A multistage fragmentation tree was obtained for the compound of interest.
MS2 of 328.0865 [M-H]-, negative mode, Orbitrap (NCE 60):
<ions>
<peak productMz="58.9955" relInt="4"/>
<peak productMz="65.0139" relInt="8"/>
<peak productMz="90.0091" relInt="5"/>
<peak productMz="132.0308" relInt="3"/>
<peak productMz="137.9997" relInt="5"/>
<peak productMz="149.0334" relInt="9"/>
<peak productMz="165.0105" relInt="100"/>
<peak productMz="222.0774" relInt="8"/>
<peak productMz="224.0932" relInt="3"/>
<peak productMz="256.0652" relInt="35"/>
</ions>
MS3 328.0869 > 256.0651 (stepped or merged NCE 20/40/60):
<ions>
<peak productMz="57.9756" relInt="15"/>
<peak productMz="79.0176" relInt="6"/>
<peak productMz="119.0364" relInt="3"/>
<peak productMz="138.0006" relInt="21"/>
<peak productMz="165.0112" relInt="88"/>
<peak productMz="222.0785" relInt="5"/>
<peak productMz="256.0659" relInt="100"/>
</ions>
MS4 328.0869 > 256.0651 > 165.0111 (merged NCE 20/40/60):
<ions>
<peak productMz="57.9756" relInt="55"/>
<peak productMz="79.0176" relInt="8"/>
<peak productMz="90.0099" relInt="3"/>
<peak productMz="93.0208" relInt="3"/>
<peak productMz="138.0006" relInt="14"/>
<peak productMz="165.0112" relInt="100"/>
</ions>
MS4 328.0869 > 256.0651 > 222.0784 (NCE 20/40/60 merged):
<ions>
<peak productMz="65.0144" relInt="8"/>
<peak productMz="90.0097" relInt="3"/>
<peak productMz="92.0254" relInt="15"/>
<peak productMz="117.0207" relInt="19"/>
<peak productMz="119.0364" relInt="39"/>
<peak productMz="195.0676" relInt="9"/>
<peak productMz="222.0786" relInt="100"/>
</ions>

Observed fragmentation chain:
C15H14N5O2S- -(C3H4O2)-> C12H10N5S- -(C7H7)-> C5H3N5S-
C15H14N5O2S- -(C3H4O2)-> C12H10N5S- -(H2S)-> C12H8N5-
Formula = C15H15N5O2S
Smiles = CC(Sc1nc2c(N)ncnc2n1Cc1ccccc1)C(=O)O
